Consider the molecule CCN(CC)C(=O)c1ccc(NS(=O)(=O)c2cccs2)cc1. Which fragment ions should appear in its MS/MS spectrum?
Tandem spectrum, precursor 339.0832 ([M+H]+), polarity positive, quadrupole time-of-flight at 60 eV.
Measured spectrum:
over 30%: m/z 91.043 [C6H5N+]; 119.037 [C7H5NO+]; 120.044 [C7H6NO+]
5 to 30%: m/z 82.996 [C4H3S+]; 90.035 [C6H4N+]; 92.026; 98.991; 118.029 [C7H4NO+]; 130.963 [C4H3OS2+]; 146.958 [C4H3O2S2+]; 173.030; 181.992 [C7H4NO3S+]
up to 5%: m/z 93.057 [C6H7N+]; 106.066; 118.053; 130.065 [C9H8N+]; 150.093
CCS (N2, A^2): 180.5
